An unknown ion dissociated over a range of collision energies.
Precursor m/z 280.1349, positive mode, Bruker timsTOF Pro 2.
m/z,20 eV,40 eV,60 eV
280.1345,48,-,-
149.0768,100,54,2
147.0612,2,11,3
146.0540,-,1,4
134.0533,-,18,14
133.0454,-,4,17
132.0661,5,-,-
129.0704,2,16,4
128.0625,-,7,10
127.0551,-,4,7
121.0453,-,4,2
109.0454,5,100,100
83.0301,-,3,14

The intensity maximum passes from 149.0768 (C10H10F+) at low energy to 109.0454 (C7H6F+) at high energy.
Adduct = [M+H]+
Fragments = 149.0768 C10H10F+; 147.0612 C10H8F+; 134.0533 C9H7F+; 133.0454 C9H6F+; 129.0704 C10H9+; 128.0625 C10H8+; 109.0454 C7H6F+
Formula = C15H18FNO3
Smiles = O=C(NC1CC(c2ccccc2F)C1)C1(O)CCOC1
